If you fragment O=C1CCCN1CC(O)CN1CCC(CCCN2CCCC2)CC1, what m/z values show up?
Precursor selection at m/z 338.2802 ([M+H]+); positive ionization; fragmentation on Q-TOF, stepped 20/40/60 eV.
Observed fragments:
338.2807=100
142.0868=47
98.0612=25
70.0663=13
180.1758=10
267.2059=6
80.0512=4
164.1437=4
86.0601=3
138.1277=3
126.1301=3
123.1035=3
100.0761=3
93.0710=2
171.1156=2
182.1532=2
111.0577=2
79.0563=2
CCS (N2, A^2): 189.4
